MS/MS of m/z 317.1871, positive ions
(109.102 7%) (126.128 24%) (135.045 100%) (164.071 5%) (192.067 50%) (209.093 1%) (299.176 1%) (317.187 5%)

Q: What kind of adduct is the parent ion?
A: [M+H]+
Q: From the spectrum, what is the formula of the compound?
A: C18H24N2O3
Q: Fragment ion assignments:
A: 192.067 C10H10NO3+, 164.071 C9H10NO2+, 135.045 C8H7O2+, 126.128 C8H16N+, 109.102 C8H13+
Q: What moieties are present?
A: amide, methoxy, benzene ring
Q: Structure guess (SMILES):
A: COc1ccc(C(=O)NCC(=O)NCCC2=CCCCC2)cc1
Q: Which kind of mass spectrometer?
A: Bruker timsTOF Pro 2
Q: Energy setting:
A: 20 eV
Q: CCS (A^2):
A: 184.2
